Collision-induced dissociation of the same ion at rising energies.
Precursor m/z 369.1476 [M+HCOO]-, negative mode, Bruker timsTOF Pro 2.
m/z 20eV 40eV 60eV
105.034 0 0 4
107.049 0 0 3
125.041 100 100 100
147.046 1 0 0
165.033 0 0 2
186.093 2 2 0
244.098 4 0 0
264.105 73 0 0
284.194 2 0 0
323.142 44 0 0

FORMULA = C16H21FN2O4
NAME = 2-{1-[2-(2-fluoro-5-methylphenoxy)acetyl]-3-hydroxypiperidin-3-yl}acetamide
SMILES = O(CC(=O)N1CCCC(O)(CC(N)=O)C1)c1cc(C)ccc1F
